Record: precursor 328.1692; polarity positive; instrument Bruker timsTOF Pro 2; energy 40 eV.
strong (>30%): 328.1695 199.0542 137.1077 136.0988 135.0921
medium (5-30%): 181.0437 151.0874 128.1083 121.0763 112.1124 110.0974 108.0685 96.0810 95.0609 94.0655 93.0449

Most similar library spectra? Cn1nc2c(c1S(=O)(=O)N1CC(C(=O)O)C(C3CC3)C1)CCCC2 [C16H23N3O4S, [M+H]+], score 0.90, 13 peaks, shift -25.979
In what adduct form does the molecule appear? [M+H]+
Which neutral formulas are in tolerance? C15H22F5NO (-0.7 ppm), C15H25N3O3S (+0.8 ppm), C14H27ClFNO4 (+2.0 ppm), C13H22FN7S (-6.8 ppm); 34 CHNOPSFCl formulas within 10 ppm
Anyone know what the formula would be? C15H25N3O3S
Which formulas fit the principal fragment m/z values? 199.0542 C8H11N2O2S+, 137.1077 C8H13N2+, 135.0921 C8H11N2+, 121.0763 C7H9N2+, 112.1124 C7H14N+, 108.0685 C6H8N2+, 94.0655 C6H8N+, 93.0449 C5H5N2+
Structure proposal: CC1CN(S(=O)(=O)c2c3c(nn2C)CCCC3)CC1(C)CO
